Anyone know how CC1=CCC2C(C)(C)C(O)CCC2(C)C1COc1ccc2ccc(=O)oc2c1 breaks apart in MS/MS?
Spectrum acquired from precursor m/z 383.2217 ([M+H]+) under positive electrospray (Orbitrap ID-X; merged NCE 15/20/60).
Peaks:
m/z 203.1797  100.0 / 163.0391  79.7 / 365.2109  33.9 / 119.0855  29.2 / 269.1173  25.3 / 105.0697  23.9 / 109.1011  23.2 / 133.1012  22.2 / 107.0854  20.8 / 255.1016  20.8 / 95.0855  19.9 / 91.0540  17.5 / 147.1169  15.2 / 81.0696  12.8 / 93.0697  12.5 / 119.0489  12.1
